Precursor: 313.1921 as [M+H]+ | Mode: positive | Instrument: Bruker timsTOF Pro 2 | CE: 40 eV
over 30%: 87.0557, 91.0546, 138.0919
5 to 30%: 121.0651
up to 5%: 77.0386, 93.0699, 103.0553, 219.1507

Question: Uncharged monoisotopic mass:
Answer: 312.1838
Question: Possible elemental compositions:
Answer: C14H27F3N2S (+0.4 ppm), C19H24N2O2 (+3.3 ppm), C24H24 (-9.5 ppm); 26 CHNOPSFCl formulas within 10 ppm
Question: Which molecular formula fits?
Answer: C19H24N2O2
Question: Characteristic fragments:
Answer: 91.0546 = benzyl/tropylium, 77.0386 = phenyl
Question: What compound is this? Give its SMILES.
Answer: CC(CCc1ccccc1)NC(=O)NCCOc1ccccc1
Question: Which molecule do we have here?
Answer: 1-(2-phenoxyethyl)-3-(4-phenylbutan-2-yl)urea
